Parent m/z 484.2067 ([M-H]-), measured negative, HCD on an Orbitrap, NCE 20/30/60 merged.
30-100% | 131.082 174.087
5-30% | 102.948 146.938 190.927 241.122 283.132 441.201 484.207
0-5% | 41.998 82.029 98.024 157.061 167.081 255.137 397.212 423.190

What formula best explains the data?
C25H31N3O7
Name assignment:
EiM07-29236
Structure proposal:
Cc1c(CC(=O)NC(CCCNC(N)=O)C(=O)O)c(=O)oc2c(C)c3occ(C(C)(C)C)c3cc12
